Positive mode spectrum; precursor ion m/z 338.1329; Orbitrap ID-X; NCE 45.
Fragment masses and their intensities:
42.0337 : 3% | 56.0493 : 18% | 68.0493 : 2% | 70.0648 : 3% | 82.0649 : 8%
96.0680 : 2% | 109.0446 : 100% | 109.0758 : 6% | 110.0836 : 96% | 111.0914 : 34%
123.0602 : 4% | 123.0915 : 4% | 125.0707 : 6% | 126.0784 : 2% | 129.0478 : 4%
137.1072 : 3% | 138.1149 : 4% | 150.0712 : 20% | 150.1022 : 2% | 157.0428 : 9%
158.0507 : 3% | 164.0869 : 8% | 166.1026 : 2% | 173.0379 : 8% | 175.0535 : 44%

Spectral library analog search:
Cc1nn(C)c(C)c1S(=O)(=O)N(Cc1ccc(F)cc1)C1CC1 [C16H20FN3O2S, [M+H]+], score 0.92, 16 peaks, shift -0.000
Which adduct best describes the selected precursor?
[M+H]+
Formula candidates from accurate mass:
C16H20FN3O2S (-1.2 ppm), C9H23ClF2N5O2P (+3.0 ppm), C8H19ClF3N7O2 (+4.6 ppm); 29 CHNOPSFCl formulas within 5 ppm
Which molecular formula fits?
C16H20FN3O2S
Fragmentation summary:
175.0535 C6H11N2O2S+; 110.0836 C6H10N2+; 109.0446 C7H6F+
Neutral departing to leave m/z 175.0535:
C10H10FN
Which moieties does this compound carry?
sulfonamide; benzene ring; pyrazole; aryl fluoride
Annotation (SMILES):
Cc1nn(C)c(C)c1S(=O)(=O)N(Cc1ccccc1F)C1CC1
